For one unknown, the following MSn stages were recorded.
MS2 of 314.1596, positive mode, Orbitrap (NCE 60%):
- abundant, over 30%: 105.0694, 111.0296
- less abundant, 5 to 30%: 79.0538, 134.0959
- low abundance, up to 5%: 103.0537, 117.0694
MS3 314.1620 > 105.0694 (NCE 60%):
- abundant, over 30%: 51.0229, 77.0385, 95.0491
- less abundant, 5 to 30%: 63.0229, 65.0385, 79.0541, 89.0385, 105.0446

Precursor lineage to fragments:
C16H20N5O2+ -(C8H11N5O2)-> C8H9+
adduct	[M+H]+
formula	C16H19N5O2
smiles	CC(C)n1ncnc1N1C(=O)CN(CCc2ccccc2)C1=O
name	1-(2-phenylethyl)-3-[1-(propan-2-yl)-1H-1,2,4-triazol-5-yl]imidazolidine-2,4-dione
